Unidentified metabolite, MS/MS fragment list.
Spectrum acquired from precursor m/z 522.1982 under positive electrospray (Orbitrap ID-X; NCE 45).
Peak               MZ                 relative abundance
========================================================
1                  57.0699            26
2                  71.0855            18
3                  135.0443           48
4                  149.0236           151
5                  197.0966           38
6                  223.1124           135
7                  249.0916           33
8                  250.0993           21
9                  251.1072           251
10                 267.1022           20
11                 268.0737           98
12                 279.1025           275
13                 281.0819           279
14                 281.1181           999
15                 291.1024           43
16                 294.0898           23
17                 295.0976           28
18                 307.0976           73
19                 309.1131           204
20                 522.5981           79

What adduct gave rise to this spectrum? [M+NH4]+. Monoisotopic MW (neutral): 504.1632. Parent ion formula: C25H32NO11+. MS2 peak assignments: 309.1131 C19H17O4+; 307.0976 C19H15O4+; 291.1024 C19H15O3+; 281.1181 C18H17O3+; 281.0819 C17H13O4+; 279.1025 C18H15O3+; 251.1072 C17H15O2+; 223.1124 C16H15O+. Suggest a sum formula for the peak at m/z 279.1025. C18H15O3+. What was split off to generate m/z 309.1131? C6H15NO7. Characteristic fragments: 57.0699 = butyl cation. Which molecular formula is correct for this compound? C25H28O11. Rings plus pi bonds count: 12. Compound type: 2-arylbenzofuran flavonoids. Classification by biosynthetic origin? Shikimates and Phenylpropanoids / Lignans. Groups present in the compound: alcohol; methoxy; glycoside; benzene ring; furan. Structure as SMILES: c1cc(-c2cc3cc(C(O)CCOC4OC(CO)C(O)C(O)C4O)cc(OC)c3o2)cc2c1OCO2.
